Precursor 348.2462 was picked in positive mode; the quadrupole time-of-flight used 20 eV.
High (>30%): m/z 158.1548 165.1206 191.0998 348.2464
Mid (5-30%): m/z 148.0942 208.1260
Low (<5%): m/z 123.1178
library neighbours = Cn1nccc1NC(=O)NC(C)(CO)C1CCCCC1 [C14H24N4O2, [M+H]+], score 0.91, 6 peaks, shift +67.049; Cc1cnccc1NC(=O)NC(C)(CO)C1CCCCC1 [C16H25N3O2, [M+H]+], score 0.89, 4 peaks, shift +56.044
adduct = [M+H]+
formula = C17H31F2N3O2
smiles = CC(CO)(NC(=O)NC1CCN(CC(F)F)CC1)C1CCCCC1
name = 1-(2-cyclohexyl-1-hydroxypropan-2-yl)-3-[1-(2,2-difluoroethyl)piperidin-4-yl]urea
